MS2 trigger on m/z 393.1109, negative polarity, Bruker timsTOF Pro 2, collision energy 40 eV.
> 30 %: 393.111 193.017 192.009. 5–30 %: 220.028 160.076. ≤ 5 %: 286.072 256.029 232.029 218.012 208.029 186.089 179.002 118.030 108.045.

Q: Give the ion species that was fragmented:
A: [M-H]-
Q: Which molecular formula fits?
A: C21H19ClN4O2
Q: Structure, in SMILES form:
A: O=c1[nH]c(CN2CCC(c3nc4ccccc4o3)CC2)nc2ccc(Cl)cc12
